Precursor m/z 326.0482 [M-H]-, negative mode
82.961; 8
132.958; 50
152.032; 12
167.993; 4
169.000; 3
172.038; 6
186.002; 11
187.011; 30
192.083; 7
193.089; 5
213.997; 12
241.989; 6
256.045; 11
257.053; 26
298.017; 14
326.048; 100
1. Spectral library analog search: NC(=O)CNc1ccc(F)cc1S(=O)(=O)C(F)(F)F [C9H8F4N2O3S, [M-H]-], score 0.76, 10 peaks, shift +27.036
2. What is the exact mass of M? 327.0552
3. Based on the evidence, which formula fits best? C12H13F4NO3S
4. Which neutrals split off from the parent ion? C2H4 (ethylene) to 298.017
5. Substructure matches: sulfone; alcohol; aniline nitrogen; benzene ring; trifluoromethyl; aryl fluoride
6. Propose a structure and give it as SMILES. O=S(=O)(c1cc(F)ccc1NCC1(O)CCC1)C(F)(F)F
7. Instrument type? Bruker timsTOF Pro 2
8. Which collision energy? 20 eV
9. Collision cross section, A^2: 158.6
